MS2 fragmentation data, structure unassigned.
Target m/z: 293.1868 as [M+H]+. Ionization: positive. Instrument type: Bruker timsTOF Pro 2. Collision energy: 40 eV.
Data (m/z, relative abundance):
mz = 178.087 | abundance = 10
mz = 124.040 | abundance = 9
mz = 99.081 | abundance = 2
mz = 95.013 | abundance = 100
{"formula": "C16H24N2O3", "smiles": "C1(NC(C)C2CCCO2)CCN(C(=O)c2ccco2)CC1"}
